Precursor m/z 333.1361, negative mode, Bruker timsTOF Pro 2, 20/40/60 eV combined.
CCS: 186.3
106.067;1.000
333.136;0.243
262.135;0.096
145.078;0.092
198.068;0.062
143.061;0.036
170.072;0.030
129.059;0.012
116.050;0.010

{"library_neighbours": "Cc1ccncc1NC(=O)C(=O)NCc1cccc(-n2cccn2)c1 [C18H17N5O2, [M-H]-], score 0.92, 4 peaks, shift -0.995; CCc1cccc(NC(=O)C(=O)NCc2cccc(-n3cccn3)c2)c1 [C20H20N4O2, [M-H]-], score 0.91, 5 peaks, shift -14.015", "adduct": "[M-H]-", "formula": "C19H18N4O2", "fragments": "198.068 C11H8N3O-, 170.072 C10H8N3-, 145.078 C9H9N2-, 143.061 C9H7N2-, 106.067 C7H8N-", "smiles": "c1(CNC(=O)C(=O)Nc2cccc(C)c2)cccc(-n2cccn2)c1"}
